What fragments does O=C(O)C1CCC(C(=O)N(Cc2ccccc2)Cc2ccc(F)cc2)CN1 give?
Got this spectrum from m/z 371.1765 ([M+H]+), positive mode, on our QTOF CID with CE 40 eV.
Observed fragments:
above 30% of base peak | 91.055, 109.045
5-30% | 82.066, 98.061, 110.061, 128.071, 216.119
below 5% | 83.030
CCS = 190.5
